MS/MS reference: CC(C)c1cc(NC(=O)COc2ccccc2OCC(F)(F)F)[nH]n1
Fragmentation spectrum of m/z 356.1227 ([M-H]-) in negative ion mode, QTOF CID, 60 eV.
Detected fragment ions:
# +++, 30-100%
108.0219, 151.0205 [C8H4FO2-]
# ++, 5-30%
75.0243 [C6H3-], 95.0295, 103.0187 [C7H3O-], 131.0143 [C8H3O2-], 134.0722 [C7H8N3-], 150.0669 [C7H8N3O-]
# +, 0-5%
107.0135 [C6H3O2-], 108.9912, 118.0409 [C6H4N3-], 123.0243, 135.0436, 141.0451, 148.0519 [C7H6N3O-], 198.1038 [C12H12N3-]
